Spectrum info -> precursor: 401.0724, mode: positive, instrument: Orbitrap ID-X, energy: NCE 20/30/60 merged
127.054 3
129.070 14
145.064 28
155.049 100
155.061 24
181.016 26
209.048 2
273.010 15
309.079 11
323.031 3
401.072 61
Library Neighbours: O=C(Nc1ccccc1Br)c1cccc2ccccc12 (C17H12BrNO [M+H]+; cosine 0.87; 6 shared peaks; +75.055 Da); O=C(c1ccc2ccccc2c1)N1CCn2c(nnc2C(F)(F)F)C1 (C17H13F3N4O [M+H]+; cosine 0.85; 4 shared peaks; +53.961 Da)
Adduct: [M+H]+
Candidate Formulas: C17H20O7S2 (+0.2 ppm), C20H17ClN2O3S (+0.7 ppm), C21H12F4N2S (-1.5 ppm), C11H18F5N2O4PS (+1.5 ppm), C16H7F3N8O2 (+1.8 ppm); 121 CHNOPSFCl formulas within 5 ppm
Formula: C20H17ClN2O3S
Smiles: c1cccc2cccc(C(=O)Nc3ccc(Cl)c(N4CCCS4(=O)=O)c3)c12
